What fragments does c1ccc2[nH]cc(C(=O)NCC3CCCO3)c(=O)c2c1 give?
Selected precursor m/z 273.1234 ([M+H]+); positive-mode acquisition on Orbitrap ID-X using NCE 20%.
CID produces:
m_z: 273.1238; I: 100 / m_z: 102.0913; I: 65 / m_z: 190.0500; I: 48 / m_z: 171.0555; I: 17 / m_z: 85.0647; I: 13 / m_z: 189.0661; I: 10 / m_z: 255.1132; I: 10 / m_z: 172.0399; I: 7
